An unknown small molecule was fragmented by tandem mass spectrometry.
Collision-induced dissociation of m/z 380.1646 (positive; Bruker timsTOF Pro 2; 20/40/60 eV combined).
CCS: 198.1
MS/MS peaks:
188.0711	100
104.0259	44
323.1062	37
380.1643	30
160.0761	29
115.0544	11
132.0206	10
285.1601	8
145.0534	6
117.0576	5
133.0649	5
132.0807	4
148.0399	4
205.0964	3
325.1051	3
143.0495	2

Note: [M+H]+ assumed; M = 380.1646 - 1.0073 = 379.1573 Da.
Taking C18H25N3O4S from the 85 candidates at 10 ppm (+2.0 ppm error, RDBE 8).
Going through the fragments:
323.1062 C15H19N2O4S+, loss of C3H7N
285.1601 C17H21N2O2+, loss of CH5NO2S
188.0711 C11H10NO2+, loss of C7H16N2O2S
160.0761 C10H10NO+, loss of C8H16N2O3S
145.0534 C9H7NO+, loss of C9H19N2O3S
Give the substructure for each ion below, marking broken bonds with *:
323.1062 *C(=O)c1ccc(C(=O)NC2CCCCC2NS(C)(=O)=O)cc1
285.1601 *C1CCCCC1NC(=O)c1ccc(C(=O)NC2CC2)cc1
188.0711 *C(=O)c1ccc(C(=O)NC2CC2)cc1
160.0761 *c1ccc(C(=O)NC2CC2)cc1
All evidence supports C18H25N3O4S with the connectivity c1cc(C(=O)NC2CCCCC2NS(C)(=O)=O)ccc1C(=O)NC1CC1.
